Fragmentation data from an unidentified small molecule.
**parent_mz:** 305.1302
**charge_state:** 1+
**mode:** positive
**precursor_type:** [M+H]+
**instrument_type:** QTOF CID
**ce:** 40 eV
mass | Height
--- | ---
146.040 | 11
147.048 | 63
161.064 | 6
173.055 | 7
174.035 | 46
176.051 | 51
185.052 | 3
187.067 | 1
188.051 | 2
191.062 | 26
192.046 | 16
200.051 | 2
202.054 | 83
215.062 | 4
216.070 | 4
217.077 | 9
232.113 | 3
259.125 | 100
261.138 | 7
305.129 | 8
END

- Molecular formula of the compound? C16H17FN2O3
- Substructure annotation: carboxylic acid; amide; benzene ring; pyridine; aryl fluoride
- Resolved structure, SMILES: CC(C)CC(NC(=O)c1ccc(F)c2ccncc12)C(=O)O
